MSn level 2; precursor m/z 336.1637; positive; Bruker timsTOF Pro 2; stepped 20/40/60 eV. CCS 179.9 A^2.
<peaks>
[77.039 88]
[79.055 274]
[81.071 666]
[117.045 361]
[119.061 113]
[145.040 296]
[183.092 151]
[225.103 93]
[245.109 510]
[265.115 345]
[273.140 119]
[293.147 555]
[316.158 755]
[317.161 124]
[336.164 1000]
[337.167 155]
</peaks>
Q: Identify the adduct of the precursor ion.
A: [M+H]+
Q: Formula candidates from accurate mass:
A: C16H19F2N5O (+2.0 ppm), C12H24F3NO6 (+2.5 ppm), C15H24ClF2N3O (-3.5 ppm), C16H22FN5S (-4.7 ppm), C15H23F2NO5 (+6.0 ppm); 34 CHNOPSFCl formulas within 10 ppm
Q: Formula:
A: C16H19F2N5O
Q: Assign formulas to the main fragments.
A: 316.158 C16H19FN5O+; 81.071 C6H9+
Q: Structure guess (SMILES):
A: CCn1nnnc1-c1cccc(NC(=O)CC2CCCC2(F)F)c1
